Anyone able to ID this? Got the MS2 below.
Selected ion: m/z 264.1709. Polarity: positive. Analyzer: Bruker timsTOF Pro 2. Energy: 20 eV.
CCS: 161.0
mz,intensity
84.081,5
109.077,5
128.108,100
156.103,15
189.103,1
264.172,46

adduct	[M+H]+
formula	C14H21N3O2
groups	amide; alcohol; tertiary amine; pyridine; pyrrolidine
smiles	Cc1cccc(NC(=O)C2CCCN2CCCO)n1
